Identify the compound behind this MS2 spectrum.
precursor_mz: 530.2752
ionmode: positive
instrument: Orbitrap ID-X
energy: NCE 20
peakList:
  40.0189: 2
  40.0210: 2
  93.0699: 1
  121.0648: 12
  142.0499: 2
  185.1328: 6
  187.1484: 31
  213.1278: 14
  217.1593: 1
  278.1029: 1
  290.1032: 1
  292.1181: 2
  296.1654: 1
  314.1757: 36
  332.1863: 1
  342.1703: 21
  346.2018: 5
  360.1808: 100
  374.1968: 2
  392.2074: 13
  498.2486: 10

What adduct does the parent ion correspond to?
[M+H]+
What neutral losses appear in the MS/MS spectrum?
CH4O (methanol) to 498.2486
Predicted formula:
C29H39NO8
Structure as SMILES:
C12C(OC(=O)C=CC=CC=CC)C(OC)C3=C(C(=O)N(C(CCC(=O)O)C(=O)O)C3)C1(C)CCCC2(C)C
